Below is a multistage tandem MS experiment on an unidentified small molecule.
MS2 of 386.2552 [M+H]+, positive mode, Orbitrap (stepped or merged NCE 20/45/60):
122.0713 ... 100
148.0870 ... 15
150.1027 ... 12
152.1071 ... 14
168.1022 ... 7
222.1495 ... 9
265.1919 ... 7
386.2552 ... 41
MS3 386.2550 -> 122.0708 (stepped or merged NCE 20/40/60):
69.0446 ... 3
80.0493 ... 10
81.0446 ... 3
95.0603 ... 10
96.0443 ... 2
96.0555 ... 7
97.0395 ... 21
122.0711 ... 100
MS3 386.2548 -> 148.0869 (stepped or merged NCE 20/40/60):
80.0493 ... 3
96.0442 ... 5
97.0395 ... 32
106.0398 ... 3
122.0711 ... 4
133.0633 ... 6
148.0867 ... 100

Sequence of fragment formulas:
C21H32N5O2+ -(C15H24N2O2)-> C6H8N3+
C21H32N5O2+ -(C13H22N2O2)-> C8H10N3+
Formula	C21H31N5O2
Name	buspirone
Smiles	O=C1CC2(CCCC2)CC(=O)N1CCCCN1CCN(c2ncccn2)CC1
